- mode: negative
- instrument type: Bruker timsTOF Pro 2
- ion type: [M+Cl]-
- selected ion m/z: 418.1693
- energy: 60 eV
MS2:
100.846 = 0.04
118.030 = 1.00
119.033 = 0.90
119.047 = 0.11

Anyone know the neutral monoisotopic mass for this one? 383.2009
MolecularFormula: C22H26FN3O2
Which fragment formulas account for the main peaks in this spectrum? 118.030 C7H4NO-
2D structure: CC(=O)NCC1CCCN(C(C(=O)Nc2ccc(F)cc2)c2ccccc2)C1
